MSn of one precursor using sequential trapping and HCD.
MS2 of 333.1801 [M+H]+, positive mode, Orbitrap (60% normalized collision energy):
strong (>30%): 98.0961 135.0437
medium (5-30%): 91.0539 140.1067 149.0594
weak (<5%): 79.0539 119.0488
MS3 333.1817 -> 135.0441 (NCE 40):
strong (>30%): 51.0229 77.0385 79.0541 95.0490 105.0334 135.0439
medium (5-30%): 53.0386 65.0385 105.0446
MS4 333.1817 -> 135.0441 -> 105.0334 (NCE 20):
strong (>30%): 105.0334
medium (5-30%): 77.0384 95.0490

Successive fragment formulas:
C18H25N2O4+ -(C10H18N2O2)-> C8H7O2+ -(CH2O)-> C7H5O+
{"formula": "C18H24N2O4", "smiles": "CC(=O)N1CCC(CNC(=O)CCc2cccc3c2OCO3)CC1"}
